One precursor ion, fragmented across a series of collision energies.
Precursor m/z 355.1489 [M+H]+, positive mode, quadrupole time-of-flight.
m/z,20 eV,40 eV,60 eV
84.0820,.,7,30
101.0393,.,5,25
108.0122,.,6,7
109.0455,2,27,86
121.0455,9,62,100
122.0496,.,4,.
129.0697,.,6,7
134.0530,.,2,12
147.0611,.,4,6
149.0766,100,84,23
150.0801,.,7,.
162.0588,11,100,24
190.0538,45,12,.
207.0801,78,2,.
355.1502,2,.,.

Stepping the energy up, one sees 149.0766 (C10H10F+) lose its lead to 121.0455 (C8H6F+).
FORMULA: C17H23FN2O3S
SMILES: CS(=O)(=O)N1CCCC(C(=O)NC2(c3ccc(F)cc3)CCC2)C1
NAME: N-[1-(4-fluorophenyl)cyclobutyl]-1-methanesulfonylpiperidine-3-carboxamide
